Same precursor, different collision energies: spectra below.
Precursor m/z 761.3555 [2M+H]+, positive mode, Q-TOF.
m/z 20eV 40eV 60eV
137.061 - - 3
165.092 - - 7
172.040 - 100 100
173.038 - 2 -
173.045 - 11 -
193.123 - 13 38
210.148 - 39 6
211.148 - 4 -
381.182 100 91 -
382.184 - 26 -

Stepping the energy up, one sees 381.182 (C22H25N2O4+) lose its lead to 172.040 (C10H6NO2+).
1. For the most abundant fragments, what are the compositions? 381.182 C22H25N2O4+, 210.148 C12H20NO2+, 193.123 C12H17O2+, 172.040 C10H6NO2+
2. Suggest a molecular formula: C22H24N2O4
3. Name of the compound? N-[2-(3,4-diethoxyphenyl)ethyl]-1-oxo-1,2-dihydroisoquinoline-4-carboxamide
4. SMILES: c1(C(=O)NCCc2ccc(OCC)c(OCC)c2)c[nH]c(=O)c2ccccc12
